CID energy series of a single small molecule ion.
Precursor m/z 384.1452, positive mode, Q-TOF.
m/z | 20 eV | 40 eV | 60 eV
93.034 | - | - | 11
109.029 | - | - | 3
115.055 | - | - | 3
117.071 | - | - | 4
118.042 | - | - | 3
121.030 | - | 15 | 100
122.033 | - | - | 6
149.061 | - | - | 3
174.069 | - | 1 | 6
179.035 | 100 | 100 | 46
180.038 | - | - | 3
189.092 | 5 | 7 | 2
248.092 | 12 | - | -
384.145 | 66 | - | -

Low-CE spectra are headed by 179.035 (C9H7O4+); high-CE spectra are headed by 121.030 (C7H5O2+).
Adduct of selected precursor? [M+H]+. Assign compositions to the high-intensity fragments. 248.092 C13H14NO4+, 179.035 C9H7O4+, 121.030 C7H5O2+, 93.034 C6H5O+. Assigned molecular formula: C21H21NO6. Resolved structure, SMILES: c1cc(OCC(=O)O)ccc1C(=O)N1CCCC1c1cccc2c1OCCO2. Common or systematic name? 2-{4-[2-(2,3-dihydro-1,4-benzodioxin-5-yl)pyrrolidine-1-carbonyl]phenoxy}acetic acid.
